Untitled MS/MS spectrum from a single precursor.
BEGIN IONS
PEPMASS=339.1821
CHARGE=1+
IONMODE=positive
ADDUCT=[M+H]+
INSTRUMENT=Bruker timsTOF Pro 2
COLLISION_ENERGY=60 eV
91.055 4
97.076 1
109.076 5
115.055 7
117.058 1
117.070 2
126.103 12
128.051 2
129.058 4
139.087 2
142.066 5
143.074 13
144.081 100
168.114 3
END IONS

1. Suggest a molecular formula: C19H22N4O2
2. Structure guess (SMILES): Cc1nc(C2CCCN(C(=O)Cc3c[nH]c4cccc(C)c34)C2)no1
